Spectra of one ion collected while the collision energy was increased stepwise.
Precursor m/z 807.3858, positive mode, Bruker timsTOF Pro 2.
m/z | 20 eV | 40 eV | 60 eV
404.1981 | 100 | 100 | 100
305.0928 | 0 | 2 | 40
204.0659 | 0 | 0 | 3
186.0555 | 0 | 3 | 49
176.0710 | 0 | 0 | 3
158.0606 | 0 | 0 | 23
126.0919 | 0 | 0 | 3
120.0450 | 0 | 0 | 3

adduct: [2M+H]+
fragments: 404.1981 C24H26N3O3+; 305.0928 C18H13N2O3+; 186.0555 C11H8NO2+; 158.0606 C10H8NO+
formula: C24H25N3O3
name: N-[4-(azepane-1-carbonyl)phenyl]-1-methoxyisoquinoline-3-carboxamide
smiles: COc1nc(C(=O)Nc2ccc(C(=O)N3CCCCCC3)cc2)cc2ccccc12
